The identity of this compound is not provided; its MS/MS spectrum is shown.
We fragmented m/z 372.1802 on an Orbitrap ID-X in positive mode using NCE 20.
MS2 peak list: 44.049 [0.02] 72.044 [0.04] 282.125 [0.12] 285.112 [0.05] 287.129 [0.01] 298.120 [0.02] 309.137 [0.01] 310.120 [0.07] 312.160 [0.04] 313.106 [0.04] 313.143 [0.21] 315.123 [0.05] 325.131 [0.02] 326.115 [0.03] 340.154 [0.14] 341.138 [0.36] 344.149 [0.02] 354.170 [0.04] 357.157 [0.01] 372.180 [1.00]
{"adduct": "[M+H]+", "neutral_mass": "371.1733", "formula": "C21H25NO5", "class": "Hydrocarbon derivatives / Tropones", "smiles": "COc1cc2c(c(OC)c1OC)-c1ccc(OC)c(=O)cc1C(NC)CC2", "name": "Demecolcine", "main_genus": "Colchicum"}
